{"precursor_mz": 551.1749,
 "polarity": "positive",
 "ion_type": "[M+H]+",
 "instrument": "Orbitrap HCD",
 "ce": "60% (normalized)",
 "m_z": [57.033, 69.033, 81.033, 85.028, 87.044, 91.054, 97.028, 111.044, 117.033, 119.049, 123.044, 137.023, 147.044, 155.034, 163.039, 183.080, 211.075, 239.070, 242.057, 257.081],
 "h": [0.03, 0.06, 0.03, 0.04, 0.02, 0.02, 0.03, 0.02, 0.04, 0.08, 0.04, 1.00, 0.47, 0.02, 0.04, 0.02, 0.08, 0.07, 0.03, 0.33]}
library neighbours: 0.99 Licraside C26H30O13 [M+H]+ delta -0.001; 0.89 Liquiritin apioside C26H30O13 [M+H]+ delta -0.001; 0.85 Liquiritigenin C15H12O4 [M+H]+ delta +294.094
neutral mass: 550.1686
formula: C26H30O13
diagnostic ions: 147.044 = coumaroyl acylium
class: Phenylpropanoids and polyketides > Flavonoids
np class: Shikimates and Phenylpropanoids; Flavonoids
name: Isoliquiritin apioside
smiles: O=C(C=Cc1ccc(OC2OC(CO)C(O)C(O)C2OC2OCC(O)(CO)C2O)cc1)c1ccc(O)cc1O
